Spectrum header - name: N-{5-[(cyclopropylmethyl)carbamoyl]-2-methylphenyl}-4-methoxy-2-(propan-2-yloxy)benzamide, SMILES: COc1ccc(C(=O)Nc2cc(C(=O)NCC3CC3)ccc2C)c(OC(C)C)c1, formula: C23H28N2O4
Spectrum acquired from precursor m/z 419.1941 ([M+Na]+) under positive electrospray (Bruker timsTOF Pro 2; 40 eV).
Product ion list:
MZ, Relative intensity, annotation
173.021, 43, C8H6NaO3+
226.111, 7, 
226.124, 2, C15H16NO+
227.116, 100, C12H16N2NaO+
253.089, 3, 
253.096, 4, C15H13N2O2+
376.141, 3, 
377.146, 2, C20H22N2NaO4+
419.196, 47, C23H28N2NaO4+
Collision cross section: 214.4
